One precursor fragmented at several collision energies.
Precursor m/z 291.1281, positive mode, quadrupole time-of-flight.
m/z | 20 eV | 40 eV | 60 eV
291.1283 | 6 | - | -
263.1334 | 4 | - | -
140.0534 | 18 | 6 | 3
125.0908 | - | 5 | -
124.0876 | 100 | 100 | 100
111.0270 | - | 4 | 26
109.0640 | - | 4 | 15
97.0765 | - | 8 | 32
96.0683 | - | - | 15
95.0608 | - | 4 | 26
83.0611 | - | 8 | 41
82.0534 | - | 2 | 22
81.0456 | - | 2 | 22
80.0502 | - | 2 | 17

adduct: [M+H]+
fragments: 140.0534 C7H10NS+, 124.0876 C6H10N3+, 111.0270 C6H7S+, 97.0765 C5H9N2+, 96.0683 C5H8N2+, 95.0608 C5H7N2+, 83.0611 C4H7N2+, 82.0534 C4H6N2+
formula: C14H18N4OS
smiles: CC(Nc1cnn(C)c1)C(=O)N1CCc2sccc2C1
